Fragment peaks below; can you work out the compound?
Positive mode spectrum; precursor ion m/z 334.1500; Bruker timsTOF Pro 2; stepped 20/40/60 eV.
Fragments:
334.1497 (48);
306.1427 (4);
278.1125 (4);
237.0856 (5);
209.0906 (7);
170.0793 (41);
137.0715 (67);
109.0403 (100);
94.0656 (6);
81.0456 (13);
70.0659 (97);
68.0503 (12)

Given [M+H]+, one obtains M = 334.1500 - 1.0073 = 333.1427 Da.
Only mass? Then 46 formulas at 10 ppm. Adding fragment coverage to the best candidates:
C10H20ClN9O2 -0.4 ppm, 100%
C15H19N5O4 -2.9 ppm, 100%
C13H18F3N5O2 +4.4 ppm, 100%
C11H23N7OS2 +6.5 ppm, 100%
C16H17F2N5O +7.8 ppm, 100%
Fragment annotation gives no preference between C13H18F3N5O2 and C15H19N5O4; C13H18F3N5O2 is the formula (+4.4 ppm, RDBE 6).
Explained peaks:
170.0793 C6H11F3NO+, loss of C7H8N4O
70.0659 C4H8N+, loss of C9H11F3N4O2; pyrrolinium (proline/pyrrolidine immonium)
68.0503 C4H6N+, loss of C9H13F3N4O2
Each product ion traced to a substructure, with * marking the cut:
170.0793 *N1CCOC(C(F)(F)F)C1C
70.0659 *C1CCNC1
68.0503 *C1CCNC1
Our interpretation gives rac-(2R,3R)-3-methyl-4-[1-(pyrrolidin-3-yl)-1H-1,2,3-triazole-4-carbonyl]-2-(trifluoromethyl)morpholine (C13H18F3N5O2): CC1C(C(F)(F)F)OCCN1C(=O)c1cn(C2CCNC2)nn1
